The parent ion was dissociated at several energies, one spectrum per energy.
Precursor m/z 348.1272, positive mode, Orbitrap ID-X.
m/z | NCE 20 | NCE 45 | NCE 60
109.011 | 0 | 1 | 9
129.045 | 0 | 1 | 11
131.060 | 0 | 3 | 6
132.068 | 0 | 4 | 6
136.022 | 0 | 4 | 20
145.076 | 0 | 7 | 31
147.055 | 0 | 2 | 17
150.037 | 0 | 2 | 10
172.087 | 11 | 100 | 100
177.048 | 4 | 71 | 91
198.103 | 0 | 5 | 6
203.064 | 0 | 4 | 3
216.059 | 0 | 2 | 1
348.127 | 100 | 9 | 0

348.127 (C19H18N5S+) dominates at low energy and 172.087 (C10H10N3+) at high energy.
Q: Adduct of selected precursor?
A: [M+H]+
Q: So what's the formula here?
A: C19H17N5S
Q: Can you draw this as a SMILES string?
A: c1ccc2nc(N3CCN(c4nsc5ccccc45)CC3)cnc2c1
